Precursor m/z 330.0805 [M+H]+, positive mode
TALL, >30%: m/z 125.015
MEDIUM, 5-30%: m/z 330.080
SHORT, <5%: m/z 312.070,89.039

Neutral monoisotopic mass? 329.0731. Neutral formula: C17H13ClFN3O. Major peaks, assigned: 125.015 C7H6Cl+. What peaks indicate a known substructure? 125.015 = chlorobenzyl. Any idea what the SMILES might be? n1(Cc2ccc(Cl)cc2)ccc(NC(=O)c2cccc(F)c2)n1. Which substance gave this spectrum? N-[1-(4-chlorobenzyl)-1H-pyrazol-3-yl]-3-fluorobenzamide. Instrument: Orbitrap ID-X. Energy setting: stepped or merged NCE 20/30/60.
